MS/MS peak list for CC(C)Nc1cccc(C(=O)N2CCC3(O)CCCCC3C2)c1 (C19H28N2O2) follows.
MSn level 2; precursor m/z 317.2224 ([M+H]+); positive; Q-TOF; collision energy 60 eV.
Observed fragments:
65.039 <12> <C5H5+>
77.039 <3> <C6H5+>
91.055 <3> <C7H7+>
92.050 <100> <C6H6N+>
106.065 <3> <C7H8N+>
119.073 <6> <C8H9N+>
134.097 <15> <C9H12N+>
162.092 <7> <C10H12NO+>
CCS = 181.6
